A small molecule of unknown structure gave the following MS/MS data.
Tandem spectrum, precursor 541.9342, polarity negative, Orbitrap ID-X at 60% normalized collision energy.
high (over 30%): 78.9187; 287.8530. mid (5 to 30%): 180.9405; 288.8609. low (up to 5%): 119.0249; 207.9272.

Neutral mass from [M-H]-: 541.9342 + 1.0073 = 542.9415 Da.
Elemental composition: C22H15Br2N3O4, -2.7 ppm, RDBE 16.
MS2 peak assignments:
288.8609 C7H3Br2N2O-, loss of C15H11NO3
207.9272 C7HBrN2O-, loss of C15H13BrNO3
78.9187 Br-, loss of C22H14BrN3O4; bromide
Compound: O=C(NCc1ccc(Oc2ccccc2)cc1)c1nc(-c2cc(Br)c(O)c(Br)c2)no1; Formula: C22H15Br2N3O4
Which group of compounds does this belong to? Benzenoids > Benzene and substituted derivatives > Diphenylethers
